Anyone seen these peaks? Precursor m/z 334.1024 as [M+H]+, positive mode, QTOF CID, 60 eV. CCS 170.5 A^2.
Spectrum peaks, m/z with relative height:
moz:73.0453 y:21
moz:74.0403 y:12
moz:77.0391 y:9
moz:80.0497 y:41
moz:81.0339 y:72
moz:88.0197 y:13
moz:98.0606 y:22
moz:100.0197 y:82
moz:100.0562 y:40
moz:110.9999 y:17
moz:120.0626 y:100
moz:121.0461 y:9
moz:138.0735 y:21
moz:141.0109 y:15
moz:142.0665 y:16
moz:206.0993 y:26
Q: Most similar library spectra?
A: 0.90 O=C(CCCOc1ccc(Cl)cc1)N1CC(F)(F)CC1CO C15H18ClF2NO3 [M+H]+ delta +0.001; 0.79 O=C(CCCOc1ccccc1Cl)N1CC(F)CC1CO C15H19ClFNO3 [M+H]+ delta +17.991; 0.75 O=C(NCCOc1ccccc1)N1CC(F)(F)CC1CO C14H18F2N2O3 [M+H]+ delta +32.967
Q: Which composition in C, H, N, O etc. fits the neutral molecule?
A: C15H18ClF2NO3
Q: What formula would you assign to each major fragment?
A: 206.0993 C9H14F2NO2+; 120.0626 C5H8F2N+; 100.0562 C5H7FN+; 100.0197 C4H3FNO+; 98.0606 C5H8NO+; 81.0339 C5H5O+; 80.0497 C5H6N+; 73.0453 C4H6F+
Q: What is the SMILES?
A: O=C(CCCOc1ccccc1Cl)N1CC(F)(F)CC1CO
Q: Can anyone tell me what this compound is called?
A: 4-(2-chlorophenoxy)-1-[4,4-difluoro-2-(hydroxymethyl)pyrrolidin-1-yl]butan-1-one
